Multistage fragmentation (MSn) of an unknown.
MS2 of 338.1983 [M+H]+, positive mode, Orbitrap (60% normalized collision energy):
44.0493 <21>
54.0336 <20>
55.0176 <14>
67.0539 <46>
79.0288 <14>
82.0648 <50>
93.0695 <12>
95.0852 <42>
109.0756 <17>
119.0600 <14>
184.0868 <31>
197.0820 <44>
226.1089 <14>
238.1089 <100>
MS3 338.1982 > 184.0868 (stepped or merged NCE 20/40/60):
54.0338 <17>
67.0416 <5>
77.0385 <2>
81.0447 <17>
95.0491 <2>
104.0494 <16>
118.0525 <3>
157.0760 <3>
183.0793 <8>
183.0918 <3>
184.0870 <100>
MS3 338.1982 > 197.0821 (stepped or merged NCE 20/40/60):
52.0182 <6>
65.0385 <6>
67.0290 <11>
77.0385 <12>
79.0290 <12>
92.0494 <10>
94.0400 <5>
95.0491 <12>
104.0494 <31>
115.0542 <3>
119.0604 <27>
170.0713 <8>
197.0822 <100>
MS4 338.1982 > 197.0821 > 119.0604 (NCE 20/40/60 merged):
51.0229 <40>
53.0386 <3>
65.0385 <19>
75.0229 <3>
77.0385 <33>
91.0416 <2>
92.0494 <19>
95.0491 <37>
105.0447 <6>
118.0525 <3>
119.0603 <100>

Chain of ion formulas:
C19H24N5O+ -(C8H15NO)-> C11H9N4+
1. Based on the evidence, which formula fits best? C19H23N5O
2. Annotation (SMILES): CN(CC1CCCCC1O)c1ccc2nnc(-c3ccccc3)n2n1
